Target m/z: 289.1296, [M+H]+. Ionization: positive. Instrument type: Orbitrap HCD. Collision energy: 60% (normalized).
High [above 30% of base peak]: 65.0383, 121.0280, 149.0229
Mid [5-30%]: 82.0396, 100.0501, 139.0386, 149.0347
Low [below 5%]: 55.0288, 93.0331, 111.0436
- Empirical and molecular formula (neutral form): C14H16N4O3
- Annotated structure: n1cnn(C(C)C)c1CNC(=O)c1cccc(C(=O)O)c1
